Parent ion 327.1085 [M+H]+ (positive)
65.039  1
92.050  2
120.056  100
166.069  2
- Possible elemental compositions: C14H22ClF2O2P (-0.5 ppm), C16H14N4O4 (-0.9 ppm), C8H19Cl2F3N6 (+3.6 ppm), C9H11F5N8 (-4.5 ppm); 33 CHNOPSFCl formulas within 5 ppm
- Which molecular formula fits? C16H14N4O4
- Which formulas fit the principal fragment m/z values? 120.056 C6H6N3+
- SMILES: O=C(NC(C(=O)O)n1nnc2ccccc21)OCc1ccccc1
- Which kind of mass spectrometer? Orbitrap ID-X
- Collision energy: NCE 30%
